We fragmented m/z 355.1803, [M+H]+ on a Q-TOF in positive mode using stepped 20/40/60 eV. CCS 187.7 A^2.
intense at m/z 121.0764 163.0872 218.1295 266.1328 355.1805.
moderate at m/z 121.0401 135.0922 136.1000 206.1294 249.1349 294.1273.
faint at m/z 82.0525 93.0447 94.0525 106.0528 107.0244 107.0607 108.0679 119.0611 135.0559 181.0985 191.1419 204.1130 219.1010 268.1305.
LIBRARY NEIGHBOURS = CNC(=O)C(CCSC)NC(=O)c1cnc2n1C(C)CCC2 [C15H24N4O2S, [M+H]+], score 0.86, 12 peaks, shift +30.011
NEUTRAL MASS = 354.1726
FORMULA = C16H26N4O3S
SMILES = O=C(C(CCSC)NC(=O)c1cnc2n1C(C)CCC2)N(C)OC
